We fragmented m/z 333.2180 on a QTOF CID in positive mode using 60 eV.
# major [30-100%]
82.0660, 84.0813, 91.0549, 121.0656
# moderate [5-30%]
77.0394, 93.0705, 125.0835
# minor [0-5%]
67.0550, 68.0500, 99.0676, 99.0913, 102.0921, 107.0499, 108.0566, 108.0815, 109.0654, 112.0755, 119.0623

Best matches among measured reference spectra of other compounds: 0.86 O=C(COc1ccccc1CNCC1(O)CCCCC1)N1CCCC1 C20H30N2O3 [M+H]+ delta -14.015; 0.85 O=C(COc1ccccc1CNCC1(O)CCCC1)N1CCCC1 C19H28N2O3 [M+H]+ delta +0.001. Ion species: [M+H]+. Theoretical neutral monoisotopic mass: 332.2100. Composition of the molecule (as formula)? C19H28N2O3. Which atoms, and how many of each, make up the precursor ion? C19H29N2O3+. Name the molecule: N-[1-(3-methylbutanoyl)piperidin-4-yl]-2-(4-methylphenoxy)acetamide. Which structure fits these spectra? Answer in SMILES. Cc1ccc(OCC(=O)NC2CCN(C(=O)CC(C)C)CC2)cc1.
